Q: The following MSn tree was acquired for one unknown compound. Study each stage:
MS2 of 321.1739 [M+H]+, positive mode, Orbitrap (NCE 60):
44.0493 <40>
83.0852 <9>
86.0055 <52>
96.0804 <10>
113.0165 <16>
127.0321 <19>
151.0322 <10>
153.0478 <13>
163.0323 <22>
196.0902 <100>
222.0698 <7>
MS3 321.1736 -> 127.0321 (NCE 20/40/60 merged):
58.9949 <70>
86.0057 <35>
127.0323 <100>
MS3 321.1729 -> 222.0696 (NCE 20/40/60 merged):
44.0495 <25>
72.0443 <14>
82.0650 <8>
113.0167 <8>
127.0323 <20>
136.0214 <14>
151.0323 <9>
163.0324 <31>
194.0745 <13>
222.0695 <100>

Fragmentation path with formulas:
C16H25N4OS+ -(C11H18N2O)-> C5H7N2S+
C16H25N4OS+ -(C6H13N)-> C10H12N3OS+
1. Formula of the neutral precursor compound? C16H24N4OS
2. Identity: N-cyclohexyl-5-(1,3-thiazol-2-yl)-octahydropyrrolo[3,4-c]pyrrole-2-carboxamide
3. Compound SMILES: O=C(NC1CCCCC1)N1CC2CN(c3nccs3)CC2C1
